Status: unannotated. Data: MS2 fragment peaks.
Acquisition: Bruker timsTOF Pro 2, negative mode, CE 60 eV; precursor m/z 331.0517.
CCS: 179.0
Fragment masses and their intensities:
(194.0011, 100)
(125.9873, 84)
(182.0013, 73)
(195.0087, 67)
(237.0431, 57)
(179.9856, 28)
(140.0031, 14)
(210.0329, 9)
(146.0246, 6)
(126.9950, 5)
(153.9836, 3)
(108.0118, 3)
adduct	[M-H]-
neutral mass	332.0598
precursor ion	C13H16ClN2O4S-
fragments	237.0431 C11H10ClN2O2-, 210.0329 C10H9ClNO2-, 194.0011 C9H5ClNO2-, 182.0013 C8H5ClNO2-, 179.9856 C8H3ClNO2-, 146.0246 C8H4NO2-, 126.9950 C6H4ClO-, 108.0118 C2H6NO2S-
formula	C13H17ClN2O4S
smiles	CCS(=O)(=O)N1CCN(C(=O)c2ccc(O)c(Cl)c2)CC1
